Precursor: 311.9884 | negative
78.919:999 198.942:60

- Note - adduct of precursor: [M-H]-
- Predicted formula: C12H12BrNO4
- Diagnostic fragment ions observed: 78.919 = bromide
- Which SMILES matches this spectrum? O1CCN(C(=O)c2ccccc2Br)C(C(=O)O)C1
- Instrument: Bruker timsTOF Pro 2
- CE: 40 eV
- Collision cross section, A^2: 159.6
